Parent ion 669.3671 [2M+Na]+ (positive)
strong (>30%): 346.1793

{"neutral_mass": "323.1885", "formula": "C21H25NO2", "instrument": "Bruker timsTOF Pro 2", "collision_energy": "stepped 20/40/60 eV", "ccs": "262.7"}
